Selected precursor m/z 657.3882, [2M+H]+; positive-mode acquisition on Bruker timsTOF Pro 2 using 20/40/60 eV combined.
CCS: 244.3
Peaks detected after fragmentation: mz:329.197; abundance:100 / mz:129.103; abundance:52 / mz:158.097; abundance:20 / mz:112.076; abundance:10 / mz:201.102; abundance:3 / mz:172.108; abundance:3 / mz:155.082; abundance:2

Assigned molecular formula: C18H24N4O2. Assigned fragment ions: 329.197 C18H25N4O2+, 158.097 C11H12N+, 129.103 C6H13N2O+. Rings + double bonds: 9. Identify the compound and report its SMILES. [nH]1cc(CCNC(=O)NC2CCC(=O)N(C)C2)c2cccc(C)c12.
